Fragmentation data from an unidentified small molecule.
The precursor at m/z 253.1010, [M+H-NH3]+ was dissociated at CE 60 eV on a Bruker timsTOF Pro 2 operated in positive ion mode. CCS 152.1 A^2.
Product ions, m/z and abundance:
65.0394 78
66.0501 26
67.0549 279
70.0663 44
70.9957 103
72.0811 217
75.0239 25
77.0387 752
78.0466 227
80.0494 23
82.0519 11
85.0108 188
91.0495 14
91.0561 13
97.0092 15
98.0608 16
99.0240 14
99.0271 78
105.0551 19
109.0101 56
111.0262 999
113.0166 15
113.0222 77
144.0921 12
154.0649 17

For [M+H-NH3]+ the neutral molecule weighs 253.1010 + 16.0193 = 269.1203.
Entry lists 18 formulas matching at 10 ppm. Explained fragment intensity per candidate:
C12H19N3O2S +1.8 ppm, 96%
C9H20FN3O3S -2.5 ppm, 74%
C7H20ClN7S +4.9 ppm, 69%
C9H17F2N3O4 +5.8 ppm, 76%
C14H17F2NO2 -9.2 ppm, 86%
Discriminating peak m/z 72.0811: C12H19N3O2S explains as C4H10N+; C14H17F2NO2 has no candidate.
C12H19N3O2S accounts for the largest share of fragment intensity and is selected (+1.8 ppm, RDBE 5).
Fragment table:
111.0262 C6H7S+, loss of C6H10N2O2
109.0101 C6H5S+, loss of C6H12N2O2
99.0271 C5H7S+, loss of C7H10N2O2
85.0108 C4H5S+, loss of C8H12N2O2
72.0811 C4H10N+, loss of C8H7NO2S
70.0663 C4H8N+, loss of C8H9NO2S
67.0549 C5H7+, loss of C7H10N2O2S
65.0394 C5H5+, loss of C7H12N2O2S
Solution: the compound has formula C12H19N3O2S and SMILES CC(C)(CNC(=O)NCCc1cccs1)C(N)=O.
